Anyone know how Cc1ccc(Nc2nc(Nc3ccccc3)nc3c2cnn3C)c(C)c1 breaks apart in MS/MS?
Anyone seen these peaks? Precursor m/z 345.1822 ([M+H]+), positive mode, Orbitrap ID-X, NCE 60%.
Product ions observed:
79.054(215) 94.040(173) 103.054(178) 105.070(631) 106.065(268)
107.073(186) 121.051(258) 122.096(256) 130.065(1000) 169.076(238)
194.096(187) 199.098(267) 212.106(281) 224.093(439) 227.129(528)
236.093(168) 237.101(184) 252.124(319) 328.156(248) 345.182(515)
